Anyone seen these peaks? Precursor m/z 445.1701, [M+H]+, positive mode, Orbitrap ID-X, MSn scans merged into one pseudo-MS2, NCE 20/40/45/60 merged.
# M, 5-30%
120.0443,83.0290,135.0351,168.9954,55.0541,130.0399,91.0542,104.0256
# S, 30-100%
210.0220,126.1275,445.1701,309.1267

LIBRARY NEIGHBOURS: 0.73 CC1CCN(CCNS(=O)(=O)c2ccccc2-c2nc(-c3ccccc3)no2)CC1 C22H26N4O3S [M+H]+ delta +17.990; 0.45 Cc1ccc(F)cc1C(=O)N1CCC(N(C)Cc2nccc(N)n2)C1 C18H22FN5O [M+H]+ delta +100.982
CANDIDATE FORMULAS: C22H25FN4O3S (-0.7 ppm), C15H29ClN4O9 (+1.2 ppm), C15H22F2N10O2S (+2.8 ppm), C15H30FN4O6PS (+4.6 ppm); 111 CHNOPSFCl formulas within 5 ppm
FORMULA: C22H25FN4O3S
SMILES: CC1CCCCN1CCNS(=O)(=O)c1ccccc1-c1nc(-c2ccc(F)cc2)no1
NAME: 2-[3-(4-FLUOROPHENYL)-1,2,4-OXADIAZOL-5-YL]-N-[2-(2-METHYLPIPERIDIN-1-YL)ETHYL]BENZENE-1-SULFONAMIDE
